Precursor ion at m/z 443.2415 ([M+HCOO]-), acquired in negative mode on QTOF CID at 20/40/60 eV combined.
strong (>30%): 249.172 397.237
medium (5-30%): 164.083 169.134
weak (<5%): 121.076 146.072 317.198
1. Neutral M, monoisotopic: 398.2430
2. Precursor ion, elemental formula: C22H31N6O4-
3. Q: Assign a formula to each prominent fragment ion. 397.237 C21H29N6O2-, 249.172 C13H21N4O-, 169.134 C9H17N2O-, 164.083 C8H10N3O-, 121.076 C7H9N2-
4. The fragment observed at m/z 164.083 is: C8H10N3O-
5. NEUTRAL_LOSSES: CH2O2 (formic acid from the adduct) to 397.237
6. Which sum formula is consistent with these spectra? C21H30N6O2
7. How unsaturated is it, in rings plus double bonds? 10
8. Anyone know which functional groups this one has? amide; imidazole
9. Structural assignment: CC(C)C(CNC(=O)C1CCn2cncc2C1)NC(=O)C1CCn2cncc2C1
